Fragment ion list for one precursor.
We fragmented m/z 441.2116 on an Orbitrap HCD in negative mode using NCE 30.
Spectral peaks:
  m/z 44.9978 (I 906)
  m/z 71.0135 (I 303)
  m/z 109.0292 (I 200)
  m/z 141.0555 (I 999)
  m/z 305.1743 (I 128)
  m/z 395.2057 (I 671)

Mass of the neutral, [M+HCOO]- basis: 441.2116 - 44.9982 = 396.2134 Da
My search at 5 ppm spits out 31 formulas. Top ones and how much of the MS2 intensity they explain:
C18H24N10O -0.1 ppm, 100%
C20H35F3S2 +0.4 ppm, 100%
C18H32N6S2 +1.0 ppm, 100%
C25H32O2S +2.8 ppm, 100%
C21H32O7 -3.5 ppm, 100%
Result: C21H32O7 (-3.5 ppm, RDBE 6). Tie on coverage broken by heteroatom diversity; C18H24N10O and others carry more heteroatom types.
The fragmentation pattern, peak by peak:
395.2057 C21H31O7-, loss of formic acid from the adduct (CH2O2)
305.1743 C18H25O4-, loss of C4H8O5
141.0555 C7H9O3-, loss of C15H24O6
109.0292 C6H5O2-, loss of C16H28O7
71.0135 C3H3O2-, loss of C19H30O7
44.9978 CHO2-, loss of C21H32O7
Is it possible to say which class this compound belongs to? Carbohydrates and carbohydrate conjugates
The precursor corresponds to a C21H32O7 species with structure COC1OC(O)C2(CCC3(O2)C(C)CC2OC(=O)C4(C)CCCC3(C)C24)C1O.
